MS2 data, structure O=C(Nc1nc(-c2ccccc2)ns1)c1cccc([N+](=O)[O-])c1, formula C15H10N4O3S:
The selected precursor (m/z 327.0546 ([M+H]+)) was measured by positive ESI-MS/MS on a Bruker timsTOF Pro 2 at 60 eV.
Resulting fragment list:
tall, above 30% of base peak: 76.031 [C6H4+] / 104.026
medium, 5-30%: 75.023 [C6H3+] / 92.026 / 150.020
short, below 5%: 96.003 / 103.042 [C7H5N+] / 108.003 / 122.024 [C6H4NO2+]
